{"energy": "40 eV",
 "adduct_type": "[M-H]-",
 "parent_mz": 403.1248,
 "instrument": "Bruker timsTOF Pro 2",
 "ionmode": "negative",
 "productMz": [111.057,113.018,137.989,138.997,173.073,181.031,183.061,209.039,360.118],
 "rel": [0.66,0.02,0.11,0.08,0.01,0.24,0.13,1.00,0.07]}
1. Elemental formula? C19H21FN4O3S
2. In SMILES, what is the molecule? C(=O)(Cc1csc(NC(=O)C(C)C)n1)N1CCNC(=O)C1c1ccccc1F
